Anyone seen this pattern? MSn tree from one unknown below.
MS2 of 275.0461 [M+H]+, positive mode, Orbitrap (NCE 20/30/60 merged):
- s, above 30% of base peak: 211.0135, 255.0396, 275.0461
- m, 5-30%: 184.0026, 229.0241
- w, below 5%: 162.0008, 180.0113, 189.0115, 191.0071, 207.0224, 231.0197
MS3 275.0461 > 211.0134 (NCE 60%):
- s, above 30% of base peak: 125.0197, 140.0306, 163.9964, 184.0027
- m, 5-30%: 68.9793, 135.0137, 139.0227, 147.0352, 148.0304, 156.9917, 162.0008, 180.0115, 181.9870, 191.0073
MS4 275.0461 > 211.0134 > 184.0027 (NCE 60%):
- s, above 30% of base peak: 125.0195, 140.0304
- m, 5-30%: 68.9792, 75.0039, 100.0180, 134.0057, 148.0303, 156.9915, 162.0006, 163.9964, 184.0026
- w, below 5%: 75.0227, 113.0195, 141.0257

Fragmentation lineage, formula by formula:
C11H10F3N2OS+ -(C2H5FO)-> C9H5F2N2S+ -(CHN)-> C8H4F2NS+
1. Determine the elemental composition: C11H9F3N2OS
2. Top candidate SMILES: n1c(N2CC(O)C2)sc2cccc(C(F)(F)F)c12
